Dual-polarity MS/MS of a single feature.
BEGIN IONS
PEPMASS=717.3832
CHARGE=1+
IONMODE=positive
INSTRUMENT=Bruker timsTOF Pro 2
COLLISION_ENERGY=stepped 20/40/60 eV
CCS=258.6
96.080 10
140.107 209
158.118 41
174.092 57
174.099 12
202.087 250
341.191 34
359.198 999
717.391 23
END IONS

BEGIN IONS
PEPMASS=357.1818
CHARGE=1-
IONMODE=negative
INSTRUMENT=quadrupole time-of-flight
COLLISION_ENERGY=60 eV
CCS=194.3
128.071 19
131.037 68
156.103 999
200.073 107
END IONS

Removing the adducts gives 358.1880 from 717.3832 as [2M+H]+, 358.1891 from 357.1818 as [M-H]-.
Q: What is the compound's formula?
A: C20H26N2O4
Q: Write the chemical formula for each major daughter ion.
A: from the [M-H]- precursor, 200.073 C12H10NO2-; 156.103 C8H14NO2-
Q: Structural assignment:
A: C(CC(=O)O)C1CCCN(C(=O)Cc2ccc(N3CCCC3=O)cc2)C1
